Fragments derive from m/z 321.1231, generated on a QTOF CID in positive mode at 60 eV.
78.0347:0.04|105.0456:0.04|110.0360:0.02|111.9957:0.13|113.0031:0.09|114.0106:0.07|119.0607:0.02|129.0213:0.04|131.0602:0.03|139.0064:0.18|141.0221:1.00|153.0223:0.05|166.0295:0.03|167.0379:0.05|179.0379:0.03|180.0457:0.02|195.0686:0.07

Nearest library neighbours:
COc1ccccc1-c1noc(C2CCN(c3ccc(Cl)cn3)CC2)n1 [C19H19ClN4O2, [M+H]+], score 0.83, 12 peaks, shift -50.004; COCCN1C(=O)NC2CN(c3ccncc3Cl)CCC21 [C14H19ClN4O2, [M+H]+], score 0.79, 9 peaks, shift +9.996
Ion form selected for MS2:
[M+H]+
From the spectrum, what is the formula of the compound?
C14H17ClN6O
Peak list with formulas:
141.0221 C6H6ClN2+; 139.0064 C6H4ClN2+; 111.9957 C5H3ClN+
Assigned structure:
C1CN(c2ccncc2Cl)CCC1n1cnc(C(N)=O)c1N
